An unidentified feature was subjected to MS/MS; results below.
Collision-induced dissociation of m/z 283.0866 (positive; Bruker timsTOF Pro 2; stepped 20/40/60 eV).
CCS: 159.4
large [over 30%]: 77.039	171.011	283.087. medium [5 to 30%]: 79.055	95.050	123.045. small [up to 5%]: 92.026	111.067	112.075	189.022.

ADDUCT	[M+H]+
NEUTRAL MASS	282.0787
PRECURSOR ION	C11H15N4O3S+
FRAGMENTS	171.011 C7H7O3S+, 79.055 C6H7+, 77.039 C6H5+
DIAGNOSTIC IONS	77.039 = phenyl
FORMULA	C11H14N4O3S
RDBE	7
GROUPS	methoxy; aniline nitrogen; sulfonamide; benzene ring
SMILES	CCc1n[nH]c(NS(=O)(=O)c2ccccc2OC)n1
